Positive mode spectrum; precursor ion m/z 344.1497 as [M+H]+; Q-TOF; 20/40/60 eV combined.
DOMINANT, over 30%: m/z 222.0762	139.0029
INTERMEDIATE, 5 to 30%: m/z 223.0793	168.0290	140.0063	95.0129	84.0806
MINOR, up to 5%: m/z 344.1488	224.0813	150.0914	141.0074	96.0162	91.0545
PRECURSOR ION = C19H22NO5+
FORMULA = C19H21NO5
RDBE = 10
GROUPS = carboxylic acid; amide; benzene ring; piperidine; furan
SMILES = Cc1cccc(C)c1OC1CCN(C(=O)c2ccc(C(=O)O)o2)CC1
